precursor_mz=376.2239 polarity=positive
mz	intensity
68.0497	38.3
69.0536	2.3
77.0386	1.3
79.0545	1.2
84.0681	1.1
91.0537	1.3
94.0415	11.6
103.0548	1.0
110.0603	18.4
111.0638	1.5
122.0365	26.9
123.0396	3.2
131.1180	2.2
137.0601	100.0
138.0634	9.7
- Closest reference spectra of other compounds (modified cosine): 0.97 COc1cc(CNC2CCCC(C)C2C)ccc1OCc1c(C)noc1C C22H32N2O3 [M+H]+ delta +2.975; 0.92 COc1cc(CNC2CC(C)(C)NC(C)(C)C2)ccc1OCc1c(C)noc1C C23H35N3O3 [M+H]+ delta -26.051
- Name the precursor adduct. [M+H]+
- Possible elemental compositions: C11H31FN7O4P (+1.9 ppm), C20H29N3O4 (+2.2 ppm), C15H30ClN7O2 (+4.5 ppm), C13H26FN9O3 (+6.3 ppm), C16H25N9O2 (+9.3 ppm); 40 CHNOPSFCl formulas within 10 ppm
- Formula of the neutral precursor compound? C20H29N3O4
- Annotate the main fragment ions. 137.0601 C8H9O2+; 110.0603 C6H8NO+; 68.0497 C4H6N+
- Which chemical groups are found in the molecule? alcohol; methoxy; tertiary amine; benzene ring; piperazine
- Can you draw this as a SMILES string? COc1cc(CN2CCN(CCO)CC2)ccc1OCc1c(C)noc1C
- MS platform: Bruker timsTOF Pro 2
- Which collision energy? 60 eV
- Collision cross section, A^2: 178.9
